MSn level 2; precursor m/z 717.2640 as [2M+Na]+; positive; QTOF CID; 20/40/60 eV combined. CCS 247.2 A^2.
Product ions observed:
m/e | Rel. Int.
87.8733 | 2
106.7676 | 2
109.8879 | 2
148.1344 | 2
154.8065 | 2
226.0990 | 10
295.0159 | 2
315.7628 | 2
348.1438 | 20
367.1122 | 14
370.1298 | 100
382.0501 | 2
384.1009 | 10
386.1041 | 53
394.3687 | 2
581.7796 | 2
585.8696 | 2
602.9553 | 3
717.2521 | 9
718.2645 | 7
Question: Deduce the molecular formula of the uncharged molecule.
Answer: C19H17N5O2
Question: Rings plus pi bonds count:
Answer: 14
Question: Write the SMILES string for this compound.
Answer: O=c1c2nnn(-c3ccccc3)c2ncn1CCCOc1ccccc1
